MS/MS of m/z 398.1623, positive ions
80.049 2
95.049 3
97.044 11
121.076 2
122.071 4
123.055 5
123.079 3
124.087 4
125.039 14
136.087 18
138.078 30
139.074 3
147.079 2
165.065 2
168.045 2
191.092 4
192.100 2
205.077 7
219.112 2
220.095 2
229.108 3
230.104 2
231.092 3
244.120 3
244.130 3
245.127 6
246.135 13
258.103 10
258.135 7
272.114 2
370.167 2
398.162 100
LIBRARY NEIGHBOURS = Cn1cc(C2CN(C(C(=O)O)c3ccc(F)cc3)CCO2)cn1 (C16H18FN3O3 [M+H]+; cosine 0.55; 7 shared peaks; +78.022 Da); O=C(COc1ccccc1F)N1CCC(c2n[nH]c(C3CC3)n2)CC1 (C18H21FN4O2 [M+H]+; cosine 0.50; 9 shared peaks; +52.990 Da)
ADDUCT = [M+H]+
FORMULA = C20H20FN5O3
SMILES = Cc1[nH]c(-n2nc(C3CC3)cc2NC(=O)COc2ccccc2F)nc(=O)c1C
INSTRUMENT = Orbitrap ID-X
COLLISION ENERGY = merged NCE 20/45/60
